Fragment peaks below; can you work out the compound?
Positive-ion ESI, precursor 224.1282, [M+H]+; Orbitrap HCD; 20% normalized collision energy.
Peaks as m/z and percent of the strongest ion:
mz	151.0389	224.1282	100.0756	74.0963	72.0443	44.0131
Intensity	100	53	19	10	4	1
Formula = C12H17NO3
Name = Ethamivan
Smiles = CCN(CC)C(=O)c1ccc(O)c(OC)c1
